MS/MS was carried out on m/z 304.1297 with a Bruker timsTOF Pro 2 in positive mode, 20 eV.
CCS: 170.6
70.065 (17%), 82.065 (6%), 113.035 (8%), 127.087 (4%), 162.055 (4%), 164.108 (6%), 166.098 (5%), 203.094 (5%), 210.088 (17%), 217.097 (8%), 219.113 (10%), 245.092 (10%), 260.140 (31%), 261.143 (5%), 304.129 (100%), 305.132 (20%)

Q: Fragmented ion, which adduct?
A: [M+H]+
Q: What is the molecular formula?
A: C15H17N3O4
Q: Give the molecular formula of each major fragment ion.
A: 260.140 C14H18N3O2+, 210.088 C9H12N3O3+, 164.108 C10H14NO+, 113.035 C4H5N2O2+, 70.065 C4H8N+
Q: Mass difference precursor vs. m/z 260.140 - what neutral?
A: CO2
Q: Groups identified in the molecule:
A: amide; benzene ring; pyrrolidine
Q: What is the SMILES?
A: Cc1nn(CC(=O)N2CCC(Oc3ccccc3)C2)c(=O)o1
